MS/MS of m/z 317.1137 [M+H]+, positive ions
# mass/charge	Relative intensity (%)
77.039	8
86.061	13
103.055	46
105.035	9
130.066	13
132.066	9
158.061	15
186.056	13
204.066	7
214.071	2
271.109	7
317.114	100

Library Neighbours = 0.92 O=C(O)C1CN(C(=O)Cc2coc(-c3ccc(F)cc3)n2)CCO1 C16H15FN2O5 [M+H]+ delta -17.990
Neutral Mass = 316.1059
Candidate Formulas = C16H16N2O5 (+1.6 ppm), C11H22FO7P (-7.3 ppm), C11H14F2N6O3 (-9.9 ppm); 58 CHNOPSFCl formulas within 10 ppm
Formula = C16H16N2O5
Fragments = 271.109 C15H15N2O3+, 186.056 C11H8NO2+, 158.061 C10H8NO+, 132.066 C5H10NO3+, 130.066 C9H8N+, 86.061 C4H8NO+, 77.039 C6H5+
Smiles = N1(C(=O)Cc2coc(-c3ccccc3)n2)CCOC(C(=O)O)C1
Instrument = Bruker timsTOF Pro 2
Collision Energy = stepped 20/40/60 eV
Ccs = 170.6
